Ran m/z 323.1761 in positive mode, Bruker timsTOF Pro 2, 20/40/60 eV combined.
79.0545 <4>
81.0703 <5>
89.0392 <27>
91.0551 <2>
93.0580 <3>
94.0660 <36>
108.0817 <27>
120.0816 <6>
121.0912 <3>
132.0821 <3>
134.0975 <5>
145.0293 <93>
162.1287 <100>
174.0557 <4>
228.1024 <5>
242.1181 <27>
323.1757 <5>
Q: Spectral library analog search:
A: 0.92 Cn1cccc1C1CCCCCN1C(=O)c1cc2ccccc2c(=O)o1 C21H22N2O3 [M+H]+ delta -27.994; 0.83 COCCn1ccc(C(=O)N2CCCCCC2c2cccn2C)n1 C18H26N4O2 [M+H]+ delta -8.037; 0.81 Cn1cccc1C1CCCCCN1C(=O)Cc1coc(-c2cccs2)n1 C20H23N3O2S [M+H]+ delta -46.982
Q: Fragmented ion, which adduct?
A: [M+H]+
Q: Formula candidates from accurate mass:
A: C12H24ClFN6O (+1.3 ppm), C20H22N2O2 (+2.2 ppm), C15H22F4N2O (+6.2 ppm); 28 CHNOPSFCl formulas within 10 ppm
Q: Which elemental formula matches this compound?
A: C20H22N2O2
Q: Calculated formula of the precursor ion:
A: C20H23N2O2+
Q: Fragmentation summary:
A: 162.1287 C11H16N+, 145.0293 C9H5O2+, 94.0660 C6H8N+
Q: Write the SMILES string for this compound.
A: Cn1cccc1C1CCCCCN1C(=O)c1cc2ccccc2o1
Q: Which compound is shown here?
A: 1-(1-benzofuran-2-carbonyl)-2-(1-methyl-1H-pyrrol-2-yl)azepane
